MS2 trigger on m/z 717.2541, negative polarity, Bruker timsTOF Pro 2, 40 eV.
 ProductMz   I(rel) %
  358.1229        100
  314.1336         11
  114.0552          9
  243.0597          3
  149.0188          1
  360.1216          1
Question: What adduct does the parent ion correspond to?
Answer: [2M-H]-
Question: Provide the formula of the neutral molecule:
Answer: C18H21N3O3S
Question: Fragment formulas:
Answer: 358.1229 C18H20N3O3S-; 314.1336 C17H20N3OS-; 243.0597 C13H11N2OS-; 114.0552 C5H8NO2-
Question: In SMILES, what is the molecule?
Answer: O=C(O)C1CCCN1C(=O)C1CCN(c2nc3ccccc3s2)CC1
